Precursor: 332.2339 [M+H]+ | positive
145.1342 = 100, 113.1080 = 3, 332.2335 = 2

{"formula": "C19H29N3O2", "precursor_ion": "C19H30N3O2+", "smiles": "C1CC1C(Cc1ccccc1)NC(=O)N1CCN(CCOC)CC1", "instrument": "Bruker timsTOF Pro 2", "collision_energy": "20 eV", "ccs": "179.8"}
